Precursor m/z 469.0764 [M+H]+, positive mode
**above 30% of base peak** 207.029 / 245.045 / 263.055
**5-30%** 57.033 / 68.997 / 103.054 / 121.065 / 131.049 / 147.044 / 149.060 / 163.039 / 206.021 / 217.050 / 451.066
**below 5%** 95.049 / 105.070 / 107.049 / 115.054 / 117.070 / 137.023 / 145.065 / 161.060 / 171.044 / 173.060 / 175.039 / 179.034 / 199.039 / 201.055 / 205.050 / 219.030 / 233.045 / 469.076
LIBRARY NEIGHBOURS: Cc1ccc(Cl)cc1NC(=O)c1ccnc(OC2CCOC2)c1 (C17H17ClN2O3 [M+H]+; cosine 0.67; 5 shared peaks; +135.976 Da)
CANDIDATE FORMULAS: C23H16O11 (-0.3 ppm), C17H25O9PS2 (+2.9 ppm), C14H16ClF3N8O3S (-3.3 ppm), C13H23Cl2F5N2O4S (+3.3 ppm), C24H18ClFN2O3S (-4.2 ppm); 229 CHNOPSFCl formulas within 5 ppm
FORMULA: C23H16O11
FRAGMENTS: 263.055 C13H11O6+; 245.045 C13H9O5+; 207.029 C10H7O5+; 206.021 C10H6O5+; 163.039 C9H7O3+
CLASS: 1-benzopyrans
SMILES: O=C(O)c1cc(=O)c2c(OCC(O)COc3cccc4oc(C(=O)O)cc(=O)c34)cccc2o1
NAME: cromolyn
INSTRUMENT: Orbitrap ID-X
COLLISION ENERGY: merged NCE 15/20/60
